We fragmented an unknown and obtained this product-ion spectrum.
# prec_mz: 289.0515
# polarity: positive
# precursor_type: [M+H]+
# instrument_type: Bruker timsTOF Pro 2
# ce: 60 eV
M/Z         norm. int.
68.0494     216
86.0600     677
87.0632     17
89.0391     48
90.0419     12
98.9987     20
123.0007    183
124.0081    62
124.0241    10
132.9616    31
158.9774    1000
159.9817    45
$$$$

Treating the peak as [M+H]+ leaves a neutral of 289.0515 - 1.0073 = 288.0442 Da.
Against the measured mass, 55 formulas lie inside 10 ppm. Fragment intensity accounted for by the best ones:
C12H14Cl2N2O2 +3.4 ppm, 97%
C11H14ClN2O3P +4.1 ppm, 97%
C10H10ClFN4O3 +5.8 ppm, 96%
Rather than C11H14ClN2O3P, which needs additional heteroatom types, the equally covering C12H14Cl2N2O2 is selected (+3.4 ppm, RDBE 6).
The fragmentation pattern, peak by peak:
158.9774 C7H5Cl2+, loss of C5H10N2O2
124.0081 C7H5Cl+, loss of C5H10ClN2O2
123.0007 C7H4Cl+, loss of C5H11ClN2O2
89.0391 C7H5+, loss of C5H10Cl2N2O2
86.0600 C4H8NO+, loss of C8H7Cl2NO
68.0494 C4H6N+, loss of C8H9Cl2NO2
Substructures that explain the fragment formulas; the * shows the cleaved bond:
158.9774 *Cc1c(Cl)cccc1Cl
86.0600 *C1CC(O)CN1
68.0494 *C1CNC(*)C1
Result: (2S,4R)-N-[(2,6-dichlorophenyl)methyl]-4-hydroxypyrrolidine-2-carboxamide | C12H14Cl2N2O2 | Clc1cccc(Cl)c1CNC(=O)C1CC(O)CN1
